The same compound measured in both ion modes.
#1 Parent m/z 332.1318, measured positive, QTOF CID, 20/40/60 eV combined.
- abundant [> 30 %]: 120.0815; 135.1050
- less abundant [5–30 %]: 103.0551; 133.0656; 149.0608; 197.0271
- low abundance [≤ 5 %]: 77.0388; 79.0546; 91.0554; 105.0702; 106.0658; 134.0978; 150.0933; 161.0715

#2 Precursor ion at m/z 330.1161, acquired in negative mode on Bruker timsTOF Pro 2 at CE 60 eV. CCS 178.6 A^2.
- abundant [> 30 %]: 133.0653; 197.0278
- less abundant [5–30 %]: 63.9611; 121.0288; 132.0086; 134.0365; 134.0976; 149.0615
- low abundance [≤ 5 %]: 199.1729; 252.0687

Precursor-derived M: 331.1245 from 332.1318 as [M+H]+; 331.1234 from 330.1161 as [M-H]-.
1. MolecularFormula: C18H21NO3S
2. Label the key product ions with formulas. from the [M-H]- precursor, 197.0278 C9H9O3S-, 134.0976 C9H12N-, 133.0653 C9H9O-, 63.9611 O2S-
3. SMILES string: CCc1cccc(C)c1NS(=O)(=O)c1ccc2c(c1)CC(C)O2
